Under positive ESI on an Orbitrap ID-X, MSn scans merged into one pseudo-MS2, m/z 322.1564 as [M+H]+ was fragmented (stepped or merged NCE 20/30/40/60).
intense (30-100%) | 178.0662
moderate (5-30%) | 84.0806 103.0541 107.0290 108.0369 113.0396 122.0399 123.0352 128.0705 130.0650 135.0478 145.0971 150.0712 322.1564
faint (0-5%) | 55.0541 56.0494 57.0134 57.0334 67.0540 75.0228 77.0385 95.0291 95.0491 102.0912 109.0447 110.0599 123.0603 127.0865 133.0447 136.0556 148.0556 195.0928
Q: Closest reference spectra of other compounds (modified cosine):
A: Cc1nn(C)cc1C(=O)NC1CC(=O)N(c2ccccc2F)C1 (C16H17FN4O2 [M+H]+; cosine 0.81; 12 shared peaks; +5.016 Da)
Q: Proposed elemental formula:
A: C16H20FN3O3
Q: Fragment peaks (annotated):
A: 178.0662 C10H9FNO+, 150.0712 C9H9FN+, 135.0478 C8H6FN+
Q: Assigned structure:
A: O=C(NC1CC(=O)N(c2cccc(F)c2)C1)N1CCC(O)CC1
